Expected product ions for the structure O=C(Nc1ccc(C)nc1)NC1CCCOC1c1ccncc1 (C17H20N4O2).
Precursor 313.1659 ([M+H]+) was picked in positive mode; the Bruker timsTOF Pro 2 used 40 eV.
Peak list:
106.066[5] C7H8N+
134.060[100] C8H8NO+
162.092[69] C10H12NO+
Collision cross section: 174.6
